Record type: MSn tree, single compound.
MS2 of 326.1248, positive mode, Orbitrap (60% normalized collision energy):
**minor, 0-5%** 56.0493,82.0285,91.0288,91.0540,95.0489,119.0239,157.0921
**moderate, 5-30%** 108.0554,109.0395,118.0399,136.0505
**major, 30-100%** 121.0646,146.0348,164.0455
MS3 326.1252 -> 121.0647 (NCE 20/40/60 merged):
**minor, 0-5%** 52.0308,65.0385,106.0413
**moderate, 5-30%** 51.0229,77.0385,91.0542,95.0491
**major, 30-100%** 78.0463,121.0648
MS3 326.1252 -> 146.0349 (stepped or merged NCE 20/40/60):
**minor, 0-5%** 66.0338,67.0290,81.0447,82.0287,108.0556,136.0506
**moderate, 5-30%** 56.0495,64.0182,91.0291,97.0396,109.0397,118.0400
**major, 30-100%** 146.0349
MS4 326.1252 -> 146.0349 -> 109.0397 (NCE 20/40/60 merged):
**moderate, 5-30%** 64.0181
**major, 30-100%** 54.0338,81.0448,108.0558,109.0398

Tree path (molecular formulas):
C16H16N5O3+ -(C8H7N5O2)-> C8H9O+
C16H16N5O3+ -(C9H12N2O2)-> C7H4N3O+
{"adduct": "[M+H]+", "formula": "C16H15N5O3", "smiles": "O=C(N)c1cnn2c(C(=O)NCc3ccc(OC)cc3)ccnc12"}
